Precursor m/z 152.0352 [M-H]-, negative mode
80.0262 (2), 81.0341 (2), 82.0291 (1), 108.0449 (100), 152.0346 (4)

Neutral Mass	153.0426
Formula	C7H7NO3
Smiles	O=C(O)Cn1ccccc1=O
Instrument	Orbitrap ID-X
Collision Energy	NCE 20
